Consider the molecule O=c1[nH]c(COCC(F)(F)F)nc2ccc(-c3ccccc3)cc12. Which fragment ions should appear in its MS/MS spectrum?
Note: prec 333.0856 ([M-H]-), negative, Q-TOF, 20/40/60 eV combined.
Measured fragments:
dominant (>30%): [333.085 [C17H12F3N2O2-] 235.087 [C15H11N2O-] 234.080 [C15H10N2O-]]
intermediate (5-30%): [249.066 [C15H9N2O2-] 245.072 [C16H9N2O-] 273.066 [C17H9N2O2-] 313.079 [C17H11F2N2O2-] 238.067]
minor (<5%): [233.071 [C15H9N2O-]]
CCS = 188.5
